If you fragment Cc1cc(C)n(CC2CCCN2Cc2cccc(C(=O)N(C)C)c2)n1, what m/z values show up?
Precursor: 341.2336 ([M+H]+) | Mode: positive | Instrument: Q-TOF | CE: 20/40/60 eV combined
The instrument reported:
strong (>30%): 119.0495 [C8H7O+] 245.1655 [C15H21N2O+] 341.2341 [C20H29N4O+] 91.0543 [C7H7+]
medium (5-30%): 162.0920 [C10H12NO+]
weak (<5%): 200.1076 [C13H14NO+] 72.0445 [C3H6NO+]
Collision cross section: 182.2
